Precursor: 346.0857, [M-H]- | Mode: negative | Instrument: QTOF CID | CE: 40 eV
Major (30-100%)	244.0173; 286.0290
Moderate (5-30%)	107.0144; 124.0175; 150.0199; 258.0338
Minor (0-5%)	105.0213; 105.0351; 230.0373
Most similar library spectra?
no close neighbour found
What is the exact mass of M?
347.0924
Composition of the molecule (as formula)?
C18H18ClNO4
Which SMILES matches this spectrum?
c1cc(C(=O)NC2(c3ccc(Cl)cc3)CCC2)c(CC(=O)OC)o1
